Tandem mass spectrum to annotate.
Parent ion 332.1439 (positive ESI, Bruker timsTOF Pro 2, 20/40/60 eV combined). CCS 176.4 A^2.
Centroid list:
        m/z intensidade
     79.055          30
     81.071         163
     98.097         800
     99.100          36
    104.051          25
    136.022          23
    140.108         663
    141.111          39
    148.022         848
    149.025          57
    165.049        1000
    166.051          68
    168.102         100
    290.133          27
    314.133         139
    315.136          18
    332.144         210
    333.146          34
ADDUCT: [M+H]+
PRECURSOR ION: C17H22N3O2S+
FORMULA: C17H21N3O2S
RDBE: 9
GROUPS: amide, benzene ring, thiazole
SMILES: CC(=O)NC(C(=O)NCc1nc2ccccc2s1)C1CCCC1
